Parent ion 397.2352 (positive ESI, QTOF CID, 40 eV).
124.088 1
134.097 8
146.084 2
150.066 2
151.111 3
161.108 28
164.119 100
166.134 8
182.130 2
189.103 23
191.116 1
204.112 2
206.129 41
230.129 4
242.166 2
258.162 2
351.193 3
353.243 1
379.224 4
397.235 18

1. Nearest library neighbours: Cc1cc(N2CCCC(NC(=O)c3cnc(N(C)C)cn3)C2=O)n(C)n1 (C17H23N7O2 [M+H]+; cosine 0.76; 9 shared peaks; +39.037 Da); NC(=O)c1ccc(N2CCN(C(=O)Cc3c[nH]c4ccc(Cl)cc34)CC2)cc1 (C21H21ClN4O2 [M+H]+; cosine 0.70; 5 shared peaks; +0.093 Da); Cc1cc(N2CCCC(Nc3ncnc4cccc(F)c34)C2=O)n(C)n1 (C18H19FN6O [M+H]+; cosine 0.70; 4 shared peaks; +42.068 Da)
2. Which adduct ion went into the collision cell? [M+H]+
3. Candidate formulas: C21H28N6O2 (+1.4 ppm), C14H33FN8S2 (+6.5 ppm), C21H33FN2O2S (+8.2 ppm); 55 CHNOPSFCl formulas within 10 ppm
4. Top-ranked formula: C21H28N6O2
5. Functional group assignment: amide, lactam, pyridine, pyrrolidine, pyrazole
6. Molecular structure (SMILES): c1(C)cc(N2CCCC(NC(=O)c3ccnc(N4CCC(C)C4)c3)C2=O)n(C)n1
7. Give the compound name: N-[1-(1,3-dimethyl-1H-pyrazol-5-yl)-2-oxopiperidin-3-yl]-2-(3-methylpyrrolidin-1-yl)pyridine-4-carboxamide
